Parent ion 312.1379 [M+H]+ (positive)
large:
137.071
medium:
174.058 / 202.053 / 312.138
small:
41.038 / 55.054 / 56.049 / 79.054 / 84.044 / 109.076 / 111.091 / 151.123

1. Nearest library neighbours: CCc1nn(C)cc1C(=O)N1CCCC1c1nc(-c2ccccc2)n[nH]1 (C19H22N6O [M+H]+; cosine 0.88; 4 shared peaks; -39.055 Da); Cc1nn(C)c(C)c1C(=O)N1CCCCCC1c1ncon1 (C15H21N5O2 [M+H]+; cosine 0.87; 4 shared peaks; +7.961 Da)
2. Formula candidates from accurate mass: C14H21N3O3S (+0.8 ppm), C15H14FN7 (+3.7 ppm), C11H19F2N3O5 (+4.3 ppm), C11H19F6NO2 (-4.4 ppm), C12H26NO4PS (-4.5 ppm); 18 CHNOPSFCl formulas within 5 ppm
3. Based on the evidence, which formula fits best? C14H21N3O3S
4. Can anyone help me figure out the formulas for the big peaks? 202.053 C8H12NO3S+, 174.058 C7H12NO2S+, 137.071 C7H9N2O+, 56.049 C3H6N+, 41.038 C3H5+
5. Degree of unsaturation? 6
6. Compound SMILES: C=CCN(C(=O)c1c(C)nn(C)c1C)C1CCS(=O)(=O)C1
7. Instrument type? Orbitrap ID-X
8. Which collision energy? merged NCE 20/30/60
